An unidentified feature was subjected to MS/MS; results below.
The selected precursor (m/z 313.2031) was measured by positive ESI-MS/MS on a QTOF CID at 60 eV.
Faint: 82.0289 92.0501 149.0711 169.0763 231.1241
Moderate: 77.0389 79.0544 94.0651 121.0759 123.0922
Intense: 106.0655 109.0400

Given [M+H]+, one obtains M = 313.2031 - 1.0073 = 312.1958 Da.
There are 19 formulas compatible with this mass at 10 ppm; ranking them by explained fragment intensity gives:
C18H24N4O +2.6 ppm, 100%
C15H25FN4O2 -1.1 ppm, 99%
C16H29N2O2P -2.7 ppm, 99%
On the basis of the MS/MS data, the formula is C18H24N4O (+2.6 ppm; 9 rings and double bonds).
Reading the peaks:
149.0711 C8H9N2O+, loss of C10H16N2
123.0922 C7H11N2+, loss of C11H14N2O
121.0759 C7H9N2+, loss of C11H16N2O
109.0400 C5H5N2O+, loss of C13H20N2
106.0655 C7H8N+, loss of C11H17N3O
94.0651 C6H8N+, loss of C12H17N3O
77.0389 C6H5+, loss of C12H20N4O
Structural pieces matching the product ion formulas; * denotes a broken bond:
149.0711 *C(=O)NCc1ccc(C)nc1
123.0922 *NCc1ccc(C)nc1
121.0759 *NCc1ccc(C)nc1
109.0400 *C(=O)c1cnn(*)c1C
It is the C18H24N4O compound drawn as Cc1ccc(CNC(=O)c2cnn(C3CCCCC3)c2C)cn1.
